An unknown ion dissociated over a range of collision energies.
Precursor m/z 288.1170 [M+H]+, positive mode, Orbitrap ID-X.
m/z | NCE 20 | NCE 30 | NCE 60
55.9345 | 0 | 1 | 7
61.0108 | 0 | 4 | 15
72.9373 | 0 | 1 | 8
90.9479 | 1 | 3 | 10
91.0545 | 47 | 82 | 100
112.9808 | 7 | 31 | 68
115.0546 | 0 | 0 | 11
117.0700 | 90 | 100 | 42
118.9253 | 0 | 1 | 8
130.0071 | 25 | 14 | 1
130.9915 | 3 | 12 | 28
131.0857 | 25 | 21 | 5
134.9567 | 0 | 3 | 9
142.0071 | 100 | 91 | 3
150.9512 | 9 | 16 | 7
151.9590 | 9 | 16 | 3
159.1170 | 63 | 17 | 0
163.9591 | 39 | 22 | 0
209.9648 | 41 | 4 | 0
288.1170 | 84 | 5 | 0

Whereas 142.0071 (C4H4N3OS+) is the most intense fragment under gentle conditions, 91.0545 (C7H7+) prevails under harsh ones.
1. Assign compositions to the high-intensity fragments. 159.1170 C12H15+, 142.0071 C4H4N3OS+, 131.0857 C10H11+, 130.0071 C3H4N3OS+, 117.0700 C9H9+, 115.0546 C9H7+, 112.9808 C3HN2OS+, 91.0545 C7H7+
2. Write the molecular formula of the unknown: C15H17N3OS
3. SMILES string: O=C(c1cnsn1)N1CCCC1CCc1ccccc1
